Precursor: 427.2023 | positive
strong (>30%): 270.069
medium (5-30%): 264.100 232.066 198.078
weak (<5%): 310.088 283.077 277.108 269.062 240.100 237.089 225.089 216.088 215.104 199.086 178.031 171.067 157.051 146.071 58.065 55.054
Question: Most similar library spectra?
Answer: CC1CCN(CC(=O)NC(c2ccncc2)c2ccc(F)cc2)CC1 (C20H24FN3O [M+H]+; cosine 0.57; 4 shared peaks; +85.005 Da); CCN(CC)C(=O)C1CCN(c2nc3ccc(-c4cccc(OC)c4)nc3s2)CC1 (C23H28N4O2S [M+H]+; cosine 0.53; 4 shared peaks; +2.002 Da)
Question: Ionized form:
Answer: [M+H]+
Question: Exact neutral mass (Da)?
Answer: 426.1950
Question: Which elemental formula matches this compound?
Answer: C20H26N8OS
Question: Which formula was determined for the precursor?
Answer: C20H27N8OS+
Question: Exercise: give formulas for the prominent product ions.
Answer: 310.088 C14H12N7S+; 232.066 C10H10N5S+; 215.104 C10H11N6+; 198.078 C10H8N5+
Question: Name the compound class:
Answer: Imidazopyrazines
Question: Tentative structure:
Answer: CCN(Cc1cc(Nc2nc(C)cn3c(-c4cn[nH]c4)cnc23)sn1)C(C)(C)CO
Question: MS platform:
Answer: Orbitrap ID-X
Question: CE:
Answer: 60% (normalized)
